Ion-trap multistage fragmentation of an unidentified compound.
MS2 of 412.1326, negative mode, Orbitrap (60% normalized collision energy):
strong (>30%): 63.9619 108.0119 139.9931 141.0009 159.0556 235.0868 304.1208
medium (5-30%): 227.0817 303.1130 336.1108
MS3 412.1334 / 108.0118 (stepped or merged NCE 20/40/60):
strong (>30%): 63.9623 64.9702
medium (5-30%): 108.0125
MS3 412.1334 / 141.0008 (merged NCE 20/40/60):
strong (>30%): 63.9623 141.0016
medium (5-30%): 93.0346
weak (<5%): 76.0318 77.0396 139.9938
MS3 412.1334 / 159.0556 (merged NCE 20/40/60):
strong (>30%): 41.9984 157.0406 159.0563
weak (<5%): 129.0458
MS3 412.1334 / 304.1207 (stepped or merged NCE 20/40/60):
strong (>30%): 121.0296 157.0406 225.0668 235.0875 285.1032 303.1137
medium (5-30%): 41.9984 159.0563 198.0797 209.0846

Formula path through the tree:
C21H22N3O4S-, minus C19H16N2O2 gives C2H6NO2S-
C21H22N3O4S-, minus C15H17N3O2 gives C6H5O2S-
C21H22N3O4S-, minus C12H15NO3S gives C9H7N2O-
C21H22N3O4S-, minus C2H6NO2S gives C19H16N2O2-
1. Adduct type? [M-H]-
2. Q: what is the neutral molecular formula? C21H23N3O4S
3. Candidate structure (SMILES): CN(C)S(=O)(=O)c1ccc(C(=O)Nc2ccc3c(c2)N(C(=O)C2CC2)CC3)cc1
